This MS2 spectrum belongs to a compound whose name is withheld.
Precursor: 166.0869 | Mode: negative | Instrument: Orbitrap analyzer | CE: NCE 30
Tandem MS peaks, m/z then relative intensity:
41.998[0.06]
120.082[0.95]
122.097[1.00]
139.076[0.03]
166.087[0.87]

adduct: [M-H]-
formula: C9H13NO2
name: 2-(3-CYANOCYCLOHEXYL)ACETIC ACID
smiles: O=C(O)CC1CCCC(C#N)C1
